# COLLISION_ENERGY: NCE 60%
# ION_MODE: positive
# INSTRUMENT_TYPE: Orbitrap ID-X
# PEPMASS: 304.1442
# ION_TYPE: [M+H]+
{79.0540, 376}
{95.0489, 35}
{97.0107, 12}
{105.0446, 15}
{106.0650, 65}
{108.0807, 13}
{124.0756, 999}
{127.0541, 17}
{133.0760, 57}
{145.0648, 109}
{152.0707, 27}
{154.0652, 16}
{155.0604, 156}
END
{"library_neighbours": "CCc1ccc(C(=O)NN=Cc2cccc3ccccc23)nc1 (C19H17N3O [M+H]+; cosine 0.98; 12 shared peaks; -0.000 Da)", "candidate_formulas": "C19H17N3O (-0.8 ppm), C11H21N5O3S (+1.4 ppm), C16H18FN3O2 (-4.6 ppm); 15 CHNOPSFCl formulas within 5 ppm", "formula": "C19H17N3O", "fragments": "133.0760 C8H9N2+, 106.0650 C7H8N+", "rdbe": "13", "smiles": "N(=Cc1ccc2ccccc2c1)NC(=O)c1ccc(CC)cn1", "name": "5-ethyl-N'-(2-naphthylmethylene)-2-pyridinecarbohydrazide"}
